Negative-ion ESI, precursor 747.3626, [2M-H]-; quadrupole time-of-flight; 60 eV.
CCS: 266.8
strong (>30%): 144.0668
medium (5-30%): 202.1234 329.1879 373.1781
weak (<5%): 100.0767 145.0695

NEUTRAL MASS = 374.1842
FORMULA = C20H26N2O5
FRAGMENTS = 373.1781 C20H25N2O5-; 329.1879 C19H25N2O3-; 202.1234 C13H16NO-; 144.0668 C6H10NO3-
SMILES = CC(C)c1ccc(N2CCC(C(=O)N3CCOC(CC(=O)O)C3)C2=O)cc1
